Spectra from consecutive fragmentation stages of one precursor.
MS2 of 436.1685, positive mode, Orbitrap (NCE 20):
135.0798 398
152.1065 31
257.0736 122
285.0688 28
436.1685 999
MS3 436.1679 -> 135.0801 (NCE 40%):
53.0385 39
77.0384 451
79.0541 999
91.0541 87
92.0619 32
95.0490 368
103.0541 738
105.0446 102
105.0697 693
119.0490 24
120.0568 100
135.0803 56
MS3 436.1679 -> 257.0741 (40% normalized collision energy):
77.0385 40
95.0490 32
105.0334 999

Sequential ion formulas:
C24H26N3O3S+ -(C15H15N3O2S)-> C9H11O+
C24H26N3O3S+ -(C10H13NO2)-> C14H13N2OS+
ADDUCT: [M+H]+
FORMULA: C24H25N3O3S
SMILES: COc1ccccc1CCNC(=O)C1CCCc2sc(NC(=O)c3ccccc3)nc21
